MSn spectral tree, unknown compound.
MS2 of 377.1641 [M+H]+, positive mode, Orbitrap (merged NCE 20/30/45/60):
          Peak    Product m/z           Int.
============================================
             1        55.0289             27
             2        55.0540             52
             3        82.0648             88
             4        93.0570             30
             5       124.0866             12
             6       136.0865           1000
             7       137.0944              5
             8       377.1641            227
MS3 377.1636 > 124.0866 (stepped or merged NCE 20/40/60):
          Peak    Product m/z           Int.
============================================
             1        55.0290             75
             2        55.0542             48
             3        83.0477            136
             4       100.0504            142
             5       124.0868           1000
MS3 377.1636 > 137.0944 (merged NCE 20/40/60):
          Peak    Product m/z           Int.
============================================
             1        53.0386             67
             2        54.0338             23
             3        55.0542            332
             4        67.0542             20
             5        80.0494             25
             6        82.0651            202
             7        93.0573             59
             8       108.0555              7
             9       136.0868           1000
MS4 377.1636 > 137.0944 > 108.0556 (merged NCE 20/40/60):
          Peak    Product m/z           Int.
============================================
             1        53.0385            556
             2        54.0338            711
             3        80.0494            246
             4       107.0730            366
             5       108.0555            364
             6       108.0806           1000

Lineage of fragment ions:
C16H19F2N8O+ -(C10H9F2N5O)-> C6H10N3+
FORMULA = C16H18F2N8O
SMILES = O=C(Nc1cnn(Cc2nnc3n2CCCC3)c1)c1ccnn1CC(F)F
